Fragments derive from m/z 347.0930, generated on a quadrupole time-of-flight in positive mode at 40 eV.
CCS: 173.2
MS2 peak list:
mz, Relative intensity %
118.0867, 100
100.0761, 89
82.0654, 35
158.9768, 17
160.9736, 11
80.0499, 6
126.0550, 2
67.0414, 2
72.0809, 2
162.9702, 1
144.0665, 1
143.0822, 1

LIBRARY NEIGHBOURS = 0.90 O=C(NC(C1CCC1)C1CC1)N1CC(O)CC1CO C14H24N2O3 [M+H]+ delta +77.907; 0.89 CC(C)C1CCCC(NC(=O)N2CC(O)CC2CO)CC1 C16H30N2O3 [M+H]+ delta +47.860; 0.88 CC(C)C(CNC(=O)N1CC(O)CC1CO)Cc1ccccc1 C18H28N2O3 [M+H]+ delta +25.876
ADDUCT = [M+H]+
NEUTRAL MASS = 346.0851
FORMULA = C15H20Cl2N2O3
FRAGMENTS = 158.9768 C7H5Cl2+, 118.0867 C5H12NO2+, 100.0761 C5H10NO+, 82.0654 C5H8N+, 80.0499 C5H6N+
SMILES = CC(CNC(=O)N1CC(O)CC1CO)c1c(Cl)cccc1Cl
